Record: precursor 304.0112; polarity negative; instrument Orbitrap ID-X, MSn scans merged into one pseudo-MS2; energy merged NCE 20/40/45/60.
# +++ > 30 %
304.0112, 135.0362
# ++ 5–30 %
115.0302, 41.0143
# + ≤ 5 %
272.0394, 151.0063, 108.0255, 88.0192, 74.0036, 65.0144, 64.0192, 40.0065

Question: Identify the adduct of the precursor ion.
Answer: [M-H]-
Question: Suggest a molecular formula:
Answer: C14H9ClFN3S
Question: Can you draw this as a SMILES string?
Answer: Fc1ccc(Nc2nnc(-c3ccc(Cl)cc3)s2)cc1
